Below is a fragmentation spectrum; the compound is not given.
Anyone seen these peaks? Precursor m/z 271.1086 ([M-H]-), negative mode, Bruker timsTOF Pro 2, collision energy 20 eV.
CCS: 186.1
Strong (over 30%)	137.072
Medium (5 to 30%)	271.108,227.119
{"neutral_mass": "272.1161", "precursor_ion": "C15H15N2O3-", "fragments": "227.119 C14H15N2O-, 137.072 C7H9N2O-", "neutral_losses": "CO2 (carbon dioxide) to 227.119", "formula": "C15H16N2O3", "rdbe": "9", "groups": "carboxylic acid, benzene ring, pyrimidine", "smiles": "CCc1ncn(Cc2cccc(C(=O)O)c2)c(=O)c1C"}
